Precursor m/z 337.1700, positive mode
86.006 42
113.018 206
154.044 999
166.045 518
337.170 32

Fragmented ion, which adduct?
[M+H]+
Possible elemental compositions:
C16H24N4O2S (+2.2 ppm), C13H23ClF2N6 (-4.0 ppm), C19H26FO2P (-8.1 ppm), C21H24N2S (-9.8 ppm); 43 CHNOPSFCl formulas within 10 ppm
Predicted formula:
C16H24N4O2S
SMILES:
Cc1nn2c(CNC3CCOC4(CCOCC4)C3)c(C)nc2s1
Assigned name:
N-({2,6-dimethylimidazo[2,1-b][1,3,4]thiadiazol-5-yl}methyl)-1,9-dioxaspiro[5.5]undecan-4-amine
Which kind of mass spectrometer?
Bruker timsTOF Pro 2
Collision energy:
40 eV
Collision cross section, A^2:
184.9
